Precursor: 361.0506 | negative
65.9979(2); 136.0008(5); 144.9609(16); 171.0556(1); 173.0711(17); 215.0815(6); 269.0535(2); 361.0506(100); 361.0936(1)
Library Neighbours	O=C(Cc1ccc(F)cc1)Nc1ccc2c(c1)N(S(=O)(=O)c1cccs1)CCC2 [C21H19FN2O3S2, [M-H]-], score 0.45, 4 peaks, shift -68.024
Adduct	[M-H]-
Formula	C18H16Cl2N2O2
Precursor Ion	C18H15Cl2N2O2-
Fragments	215.0815 C12H11N2O2-; 173.0711 C10H9N2O-; 144.9609 C6H3Cl2-
Smiles	CC(=O)N1CCCc2ccc(NC(=O)c3ccc(Cl)cc3Cl)cc21
Instrument	Orbitrap ID-X
Collision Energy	stepped or merged NCE 20/30/45/60
